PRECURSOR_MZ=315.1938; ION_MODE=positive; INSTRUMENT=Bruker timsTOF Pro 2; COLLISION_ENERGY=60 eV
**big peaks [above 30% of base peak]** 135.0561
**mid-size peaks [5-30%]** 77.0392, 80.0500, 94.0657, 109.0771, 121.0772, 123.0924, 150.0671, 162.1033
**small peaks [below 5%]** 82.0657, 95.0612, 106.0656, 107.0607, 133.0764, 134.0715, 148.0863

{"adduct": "[M+H]+", "formula": "C16H22N6O", "smiles": "CN1CC(NC(=O)c2cc3n(n2)CCC3)C(c2cncn2C)C1"}
